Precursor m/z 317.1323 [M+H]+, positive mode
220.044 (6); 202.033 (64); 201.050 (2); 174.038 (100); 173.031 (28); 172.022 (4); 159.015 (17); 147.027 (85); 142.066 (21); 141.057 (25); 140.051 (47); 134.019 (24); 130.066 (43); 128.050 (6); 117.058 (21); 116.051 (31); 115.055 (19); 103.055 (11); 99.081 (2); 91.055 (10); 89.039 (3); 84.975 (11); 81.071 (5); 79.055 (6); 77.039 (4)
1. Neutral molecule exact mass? 316.1245
2. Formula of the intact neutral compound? C17H20N2O2S
3. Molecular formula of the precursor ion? C17H21N2O2S+
4. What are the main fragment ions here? 202.033 C11H8NOS+, 174.038 C10H8NS+, 173.031 C10H7NS+, 159.015 C9H5NS+, 91.055 C7H7+, 81.071 C6H9+, 79.055 C6H7+, 77.039 C6H5+
5. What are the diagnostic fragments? 77.039 = phenyl
6. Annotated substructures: amide, benzene ring, thiazole
7. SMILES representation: Cc1ccccc1-c1nc(C(=O)NCC2(C)CCCO2)cs1
8. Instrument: Bruker timsTOF Pro 2
9. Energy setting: 60 eV
10. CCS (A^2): 177.4
